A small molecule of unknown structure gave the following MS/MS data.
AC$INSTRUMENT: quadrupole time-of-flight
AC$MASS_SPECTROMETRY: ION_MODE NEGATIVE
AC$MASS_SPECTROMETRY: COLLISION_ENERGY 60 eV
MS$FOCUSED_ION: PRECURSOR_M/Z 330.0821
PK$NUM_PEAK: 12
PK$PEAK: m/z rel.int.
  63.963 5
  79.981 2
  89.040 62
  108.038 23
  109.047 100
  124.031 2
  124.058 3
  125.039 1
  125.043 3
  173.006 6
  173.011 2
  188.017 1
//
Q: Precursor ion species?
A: [M-H]-
Q: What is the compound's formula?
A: C14H18FNO5S
Q: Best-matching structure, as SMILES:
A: COCC1(C(=O)O)CCCN1S(=O)(=O)c1cc(C)cc(F)c1
